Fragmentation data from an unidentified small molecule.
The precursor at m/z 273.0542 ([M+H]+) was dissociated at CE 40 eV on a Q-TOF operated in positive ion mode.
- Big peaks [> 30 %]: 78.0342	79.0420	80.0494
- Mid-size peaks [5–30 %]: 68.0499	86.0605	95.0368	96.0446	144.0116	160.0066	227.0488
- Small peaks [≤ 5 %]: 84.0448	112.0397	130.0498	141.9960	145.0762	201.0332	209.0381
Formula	C10H12N2O5S
Rdbe	6
Groups	carboxylic acid, alcohol, sulfonamide, pyridine, pyrrolidine
Smiles	O=C(O)C1CC(O)CN1S(=O)(=O)c1cccnc1
